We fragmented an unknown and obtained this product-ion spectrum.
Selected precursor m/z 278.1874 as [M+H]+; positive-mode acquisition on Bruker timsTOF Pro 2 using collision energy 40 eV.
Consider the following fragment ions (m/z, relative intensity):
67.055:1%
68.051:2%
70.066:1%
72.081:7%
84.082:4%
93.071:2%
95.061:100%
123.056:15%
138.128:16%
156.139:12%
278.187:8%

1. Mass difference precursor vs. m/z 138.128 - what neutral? C6H8N2O2
2. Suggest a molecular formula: C15H23N3O2
3. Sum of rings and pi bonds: 6
4. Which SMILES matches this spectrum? Cn1cc(CC(=O)N2CC(C)(C)OC3CCCC32)cn1
